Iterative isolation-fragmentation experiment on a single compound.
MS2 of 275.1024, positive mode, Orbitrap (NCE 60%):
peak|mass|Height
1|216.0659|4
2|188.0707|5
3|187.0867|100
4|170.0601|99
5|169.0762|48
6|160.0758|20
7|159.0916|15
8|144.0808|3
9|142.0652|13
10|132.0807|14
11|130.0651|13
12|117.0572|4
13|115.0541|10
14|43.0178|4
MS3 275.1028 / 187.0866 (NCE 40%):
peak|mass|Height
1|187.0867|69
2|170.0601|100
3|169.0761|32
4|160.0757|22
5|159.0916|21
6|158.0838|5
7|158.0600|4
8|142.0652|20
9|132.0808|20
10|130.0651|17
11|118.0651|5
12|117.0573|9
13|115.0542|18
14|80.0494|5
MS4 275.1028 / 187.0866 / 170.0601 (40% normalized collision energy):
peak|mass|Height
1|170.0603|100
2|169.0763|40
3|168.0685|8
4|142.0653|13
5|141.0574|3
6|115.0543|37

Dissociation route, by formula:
C14H15N2O4+, minus C3H4O3 gives C11H11N2O+, minus H3N gives C11H8NO+
Q: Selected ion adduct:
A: [M+H]+
Q: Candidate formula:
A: C14H14N2O4
Q: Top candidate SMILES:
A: CC(=O)NC(Cc1c[nH]c2ccccc(=O)c12)C(=O)O
